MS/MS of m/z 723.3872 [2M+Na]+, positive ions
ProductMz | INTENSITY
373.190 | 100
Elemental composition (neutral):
C22H26N2O2
MS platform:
Bruker timsTOF Pro 2
CE:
40 eV
Collision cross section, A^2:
283.7
